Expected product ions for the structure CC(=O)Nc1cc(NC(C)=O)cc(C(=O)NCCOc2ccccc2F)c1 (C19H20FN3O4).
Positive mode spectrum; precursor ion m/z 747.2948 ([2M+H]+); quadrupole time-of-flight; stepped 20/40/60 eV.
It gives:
191.083 4
219.077 100
262.119 12 C13H16N3O3+
374.152 91 C19H21FN3O4+
